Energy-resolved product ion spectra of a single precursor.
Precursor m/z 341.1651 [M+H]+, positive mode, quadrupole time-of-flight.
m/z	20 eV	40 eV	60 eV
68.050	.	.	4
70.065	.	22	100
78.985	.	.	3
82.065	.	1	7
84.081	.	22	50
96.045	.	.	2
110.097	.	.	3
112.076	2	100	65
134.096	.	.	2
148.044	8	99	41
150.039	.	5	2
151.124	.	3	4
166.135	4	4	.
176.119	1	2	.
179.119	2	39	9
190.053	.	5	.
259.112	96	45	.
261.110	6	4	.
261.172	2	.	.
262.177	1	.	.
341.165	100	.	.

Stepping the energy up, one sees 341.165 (C15H25N4O3S+) lose its lead to 70.065 (C4H8N+).
1. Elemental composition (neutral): C15H24N4O3S
2. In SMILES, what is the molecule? Cc1cnn(CC2CCCN2C(=O)C2CCCN2S(C)(=O)=O)c1
3. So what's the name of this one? 1-{[1-(1-methanesulfonylpyrrolidine-2-carbonyl)pyrrolidin-2-yl]methyl}-4-methyl-1H-pyrazole
